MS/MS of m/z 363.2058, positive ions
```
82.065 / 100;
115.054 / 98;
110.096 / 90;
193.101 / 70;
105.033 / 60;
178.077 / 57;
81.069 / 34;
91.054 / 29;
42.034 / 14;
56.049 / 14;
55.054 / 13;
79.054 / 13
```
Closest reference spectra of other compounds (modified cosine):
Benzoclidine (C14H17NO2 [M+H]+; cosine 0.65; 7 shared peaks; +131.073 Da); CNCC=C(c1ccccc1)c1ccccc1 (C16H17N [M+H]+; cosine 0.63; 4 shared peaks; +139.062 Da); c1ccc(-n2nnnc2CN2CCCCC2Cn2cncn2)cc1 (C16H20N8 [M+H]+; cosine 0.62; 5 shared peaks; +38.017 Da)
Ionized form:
[M+H]+
Neutral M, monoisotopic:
362.1994
Formulas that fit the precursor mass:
C23H26N2O2 (-2.5 ppm), C17H31ClN2O4 (+3.6 ppm), C21H25F3N2 (+4.3 ppm); 20 CHNOPSFCl formulas within 5 ppm
What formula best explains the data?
C23H26N2O2
What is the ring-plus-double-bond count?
12
Based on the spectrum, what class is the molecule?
1-phenyltetrahydroisoquinolines
Identify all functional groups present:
tertiary amine; carbamate; benzene ring; piperidine
Structure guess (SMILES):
O=C(OC1CN2CCC1CC2)N1CCc2ccccc2C1c1ccccc1
Compound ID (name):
Solifenacin
Instrument:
Orbitrap ID-X
Energy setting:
NCE 60
